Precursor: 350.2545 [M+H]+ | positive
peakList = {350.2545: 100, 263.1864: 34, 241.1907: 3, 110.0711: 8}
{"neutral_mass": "349.2478", "candidate_formulas": "C18H31N5O2 (-1.6 ppm), C17H35NO6 (+2.2 ppm), C15H32FN5O3 (-4.9 ppm); 5 CHNOPSFCl formulas within 5 ppm", "formula": "C18H31N5O2", "fragments": "263.1864 C14H23N4O+, 241.1907 C13H25N2O2+, 110.0711 C5H8N3+", "rdbe": "6", "smiles": "CC1Nc2ccnn2C(C)C1CCC(=O)NCC(C)N1CCOCC1", "instrument": "Orbitrap ID-X", "collision_energy": "NCE 20%"}
